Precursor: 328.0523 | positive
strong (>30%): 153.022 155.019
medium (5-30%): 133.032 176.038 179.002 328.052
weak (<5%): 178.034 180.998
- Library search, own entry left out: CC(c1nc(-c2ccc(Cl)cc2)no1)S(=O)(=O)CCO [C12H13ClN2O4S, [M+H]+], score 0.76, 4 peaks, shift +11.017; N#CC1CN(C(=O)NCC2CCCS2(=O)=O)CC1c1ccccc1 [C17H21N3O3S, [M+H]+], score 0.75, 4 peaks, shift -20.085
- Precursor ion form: [M+H]+
- Molecular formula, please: C13H14ClN3O3S
- Loss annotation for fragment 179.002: C5H11NO2S
- Hydrogen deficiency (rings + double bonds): 8
- Does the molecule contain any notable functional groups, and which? sulfone; benzene ring; aryl chloride
- Output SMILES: O=S1(=O)CCC(CNc2nc(-c3cccc(Cl)c3)no2)C1
- Which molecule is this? 3-({[3-(3-chlorophenyl)-1,2,4-oxadiazol-5-yl]amino}methyl)-1lambda6-thiolane-1,1-dione
- Which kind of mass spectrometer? Bruker timsTOF Pro 2
- CE: 20 eV
- Collision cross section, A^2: 172.3
